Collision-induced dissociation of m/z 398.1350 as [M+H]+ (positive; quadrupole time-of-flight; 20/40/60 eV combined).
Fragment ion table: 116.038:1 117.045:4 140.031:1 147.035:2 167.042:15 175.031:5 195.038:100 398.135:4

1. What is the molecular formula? C18H21F2N3O3S
2. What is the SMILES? O=C(c1ccc2[nH]c(C(F)F)nc2c1)N1CCS(=O)(=O)C2(CCCCC2)C1
